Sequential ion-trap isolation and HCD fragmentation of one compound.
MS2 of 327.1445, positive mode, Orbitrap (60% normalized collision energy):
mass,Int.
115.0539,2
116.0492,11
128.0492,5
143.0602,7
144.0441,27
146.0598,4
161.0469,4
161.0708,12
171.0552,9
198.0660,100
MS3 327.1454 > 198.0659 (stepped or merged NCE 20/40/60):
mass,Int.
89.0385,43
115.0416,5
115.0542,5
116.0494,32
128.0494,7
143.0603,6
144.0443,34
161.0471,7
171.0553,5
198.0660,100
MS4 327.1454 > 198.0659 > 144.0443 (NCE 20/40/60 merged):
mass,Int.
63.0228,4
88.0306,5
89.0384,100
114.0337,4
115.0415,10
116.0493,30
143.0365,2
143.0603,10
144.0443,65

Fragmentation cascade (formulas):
C17H19N4O3+ -(C6H11NO2)-> C11H8N3O+ -(C2H2N2)-> C9H6NO+
{"adduct": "[M+H]+", "formula": "C17H18N4O3", "smiles": "O=C(Cn1c(-c2nnco2)cc2ccccc21)NCC1CCCO1"}
